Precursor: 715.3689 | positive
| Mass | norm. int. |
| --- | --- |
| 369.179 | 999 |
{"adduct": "[2M+Na]+", "neutral_mass": "346.1893", "formula": "C19H26N2O4", "precursor_ion": "C38H52N4NaO8+", "instrument": "Bruker timsTOF Pro 2", "collision_energy": "20 eV", "ccs": "259.5"}
